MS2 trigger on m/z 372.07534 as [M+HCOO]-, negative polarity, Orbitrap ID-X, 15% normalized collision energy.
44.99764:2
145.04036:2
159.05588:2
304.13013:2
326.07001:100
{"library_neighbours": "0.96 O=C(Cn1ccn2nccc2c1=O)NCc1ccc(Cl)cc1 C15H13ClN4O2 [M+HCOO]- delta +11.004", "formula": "C17H14ClN3O2", "neutral_losses": "CH2O2 (formic acid from the adduct) to 326.07001", "smiles": "C(C(=O)NCc1ccc(Cl)cc1)n1cnc2ccccc2c1=O"}
